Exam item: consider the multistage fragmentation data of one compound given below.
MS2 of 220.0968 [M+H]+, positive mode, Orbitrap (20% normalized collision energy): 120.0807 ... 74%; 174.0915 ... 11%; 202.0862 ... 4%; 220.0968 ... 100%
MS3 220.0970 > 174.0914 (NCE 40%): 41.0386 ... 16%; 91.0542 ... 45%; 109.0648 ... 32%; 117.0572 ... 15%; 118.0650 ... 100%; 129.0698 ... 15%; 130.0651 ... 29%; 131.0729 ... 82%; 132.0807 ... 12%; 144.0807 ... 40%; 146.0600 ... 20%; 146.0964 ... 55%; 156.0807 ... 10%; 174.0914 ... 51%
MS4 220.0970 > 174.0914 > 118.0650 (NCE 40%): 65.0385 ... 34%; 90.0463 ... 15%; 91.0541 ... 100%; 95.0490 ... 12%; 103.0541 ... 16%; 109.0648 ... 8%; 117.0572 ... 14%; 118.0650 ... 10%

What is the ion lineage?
C12H14NO3+ -(CH2O2)-> C11H12NO+ -(C3H4O)-> C8H8N+
Identify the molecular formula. C12H13NO3. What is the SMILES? c1(N2CC(C(=O)O)CC2=O)cccc(C)c1.
